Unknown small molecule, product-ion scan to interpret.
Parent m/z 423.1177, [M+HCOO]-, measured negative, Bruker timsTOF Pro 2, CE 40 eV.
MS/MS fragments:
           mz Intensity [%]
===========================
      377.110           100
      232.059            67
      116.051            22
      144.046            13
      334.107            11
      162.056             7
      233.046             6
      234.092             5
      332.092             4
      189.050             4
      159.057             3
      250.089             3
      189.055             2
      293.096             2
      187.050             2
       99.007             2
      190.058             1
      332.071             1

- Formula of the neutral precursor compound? C19H17F3N2O3
- Please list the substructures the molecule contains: amide; benzene ring; trifluoromethyl
- Give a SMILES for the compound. NC(=O)C1Cc2ccccc2N1C(=O)c1ccc(COCC(F)(F)F)cc1
- Name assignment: (2S)-1-{4-[(2,2,2-trifluoroethoxy)methyl]benzoyl}-2,3-dihydro-1H-indole-2-carboxamide
